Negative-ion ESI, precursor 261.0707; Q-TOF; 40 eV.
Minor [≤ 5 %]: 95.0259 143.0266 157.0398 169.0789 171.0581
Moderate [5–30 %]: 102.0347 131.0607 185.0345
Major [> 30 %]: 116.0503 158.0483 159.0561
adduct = [M-H]-
neutral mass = 262.0776
formula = C13H14N2O2S
name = 3-(methylsulfanyl)-N-(4-phenyl-1,3-oxazol-2-yl)propanamide
smiles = CSCCC(=O)Nc1nc(-c2ccccc2)co1
